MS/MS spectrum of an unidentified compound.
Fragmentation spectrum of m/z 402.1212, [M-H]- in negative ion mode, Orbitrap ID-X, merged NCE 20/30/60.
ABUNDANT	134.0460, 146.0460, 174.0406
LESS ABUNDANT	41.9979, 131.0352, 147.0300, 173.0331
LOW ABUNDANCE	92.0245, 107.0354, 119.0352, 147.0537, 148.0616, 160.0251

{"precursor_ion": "C21H16N5O4-", "diagnostic_ions": "41.9979 = cyanate", "formula": "C21H17N5O4", "smiles": "c1ccccc1C(OC(=O)Nc1ncnc2c1ncn2CC(=O)O)c1ccccc1"}
